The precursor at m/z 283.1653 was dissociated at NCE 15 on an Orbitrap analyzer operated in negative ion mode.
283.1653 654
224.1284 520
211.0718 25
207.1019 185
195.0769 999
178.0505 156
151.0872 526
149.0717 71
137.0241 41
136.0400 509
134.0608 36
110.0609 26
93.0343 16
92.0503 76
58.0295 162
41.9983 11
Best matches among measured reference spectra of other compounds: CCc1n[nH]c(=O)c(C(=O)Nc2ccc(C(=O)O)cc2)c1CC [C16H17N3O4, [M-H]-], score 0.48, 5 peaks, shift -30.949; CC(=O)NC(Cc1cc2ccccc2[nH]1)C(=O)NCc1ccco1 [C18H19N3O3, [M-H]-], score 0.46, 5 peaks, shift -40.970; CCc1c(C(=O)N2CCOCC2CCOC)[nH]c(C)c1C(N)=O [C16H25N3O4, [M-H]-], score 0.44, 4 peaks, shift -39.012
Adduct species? [M-H]-
Formula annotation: C14H24N2O4
Formula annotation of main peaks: 224.1284 C12H18NO3-, 195.0769 C9H11N2O3-, 151.0872 C8H11N2O-
Name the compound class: Carboxylic acids and derivatives / Amino acids, peptides, and analogues
Can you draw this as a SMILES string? C(C)C(CC)OC1C=C(C(=O)O)CC(N)C1NC(C)=O
Identify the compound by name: Oseltamivir acid
